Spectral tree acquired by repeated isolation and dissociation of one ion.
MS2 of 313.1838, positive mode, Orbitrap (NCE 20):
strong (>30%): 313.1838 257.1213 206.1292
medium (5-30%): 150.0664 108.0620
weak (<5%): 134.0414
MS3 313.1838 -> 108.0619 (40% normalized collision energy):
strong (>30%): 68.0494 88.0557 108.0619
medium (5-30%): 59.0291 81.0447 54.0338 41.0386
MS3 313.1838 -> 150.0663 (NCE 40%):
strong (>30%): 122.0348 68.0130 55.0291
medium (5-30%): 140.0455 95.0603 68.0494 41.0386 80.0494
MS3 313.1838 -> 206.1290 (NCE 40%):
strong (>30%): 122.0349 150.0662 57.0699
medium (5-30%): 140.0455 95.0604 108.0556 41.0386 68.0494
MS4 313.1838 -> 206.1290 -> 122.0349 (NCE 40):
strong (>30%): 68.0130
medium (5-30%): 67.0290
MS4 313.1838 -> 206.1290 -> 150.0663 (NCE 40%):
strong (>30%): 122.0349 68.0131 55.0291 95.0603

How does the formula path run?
C15H23F2N4O+ -(C11H15N3O)-> C4H8F2N+
C15H23F2N4O+ -(C8H15F2N)-> C7H8N3O+
C15H23F2N4O+ -(C4H7F2N)-> C11H16N3O+ -(C4H8)-> C7H8N3O+
{"adduct": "[M+H]+", "formula": "C15H22F2N4O", "smiles": "CCC(C)n1ncc(NC(=O)N2CCC(F)(F)C2)c1C1CC1", "name": "N-[1-(butan-2-yl)-5-cyclopropyl-1H-pyrazol-4-yl]-3,3-difluoropyrrolidine-1-carboxamide"}
